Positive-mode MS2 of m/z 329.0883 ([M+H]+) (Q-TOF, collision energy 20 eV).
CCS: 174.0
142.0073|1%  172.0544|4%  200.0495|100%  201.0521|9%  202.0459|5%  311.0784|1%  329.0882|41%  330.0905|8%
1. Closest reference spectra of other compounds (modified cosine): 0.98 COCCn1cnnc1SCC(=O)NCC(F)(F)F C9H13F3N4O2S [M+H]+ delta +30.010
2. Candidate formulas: C13H14F2N4O2S (+1.4 ppm), C10H13ClF4N6 (-4.9 ppm), C16H13FN4OS (+4.9 ppm), C8H12F4N8S (-9.6 ppm); 83 CHNOPSFCl formulas within 10 ppm
3. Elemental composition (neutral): C13H14F2N4O2S
4. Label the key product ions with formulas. 200.0495 C7H10N3O2S+, 172.0544 C6H10N3OS+
5. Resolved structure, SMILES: COCCn1cnnc1SCC(=O)Nc1cc(F)ccc1F
